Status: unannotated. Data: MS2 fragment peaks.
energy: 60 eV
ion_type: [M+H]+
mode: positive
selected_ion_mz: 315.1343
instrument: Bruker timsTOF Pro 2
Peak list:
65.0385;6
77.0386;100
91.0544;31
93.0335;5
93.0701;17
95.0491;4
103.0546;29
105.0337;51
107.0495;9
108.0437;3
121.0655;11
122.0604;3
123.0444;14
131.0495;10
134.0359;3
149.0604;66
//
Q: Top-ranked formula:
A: C17H18N2O4
Q: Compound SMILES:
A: COc1ccc(NC(=O)NCc2cccc3c2OCCO3)cc1
Q: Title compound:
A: 1-[(2,3-dihydro-1,4-benzodioxin-5-yl)methyl]-3-(4-methoxyphenyl)urea
